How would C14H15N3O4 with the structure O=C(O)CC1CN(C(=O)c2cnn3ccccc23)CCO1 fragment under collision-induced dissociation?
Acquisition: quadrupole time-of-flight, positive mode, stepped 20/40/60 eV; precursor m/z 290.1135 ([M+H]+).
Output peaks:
90.0346  0.078
117.0454  0.104 = C7H5N2+
145.0407  1.000 = C8H5N2O+
290.1139  0.022 = C14H16N3O4+
